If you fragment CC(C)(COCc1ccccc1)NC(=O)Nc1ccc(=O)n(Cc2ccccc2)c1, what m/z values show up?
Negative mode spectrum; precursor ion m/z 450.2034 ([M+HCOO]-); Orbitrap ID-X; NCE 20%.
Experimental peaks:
  44.9977|10
  108.0325|7 (C5H4N2O-)
  199.0869|81 (C12H11N2O-)
  243.0768|2
  245.0923|2
  296.1398|10 (C17H18N3O2-)
  404.1976|100 (C24H26N3O3-)
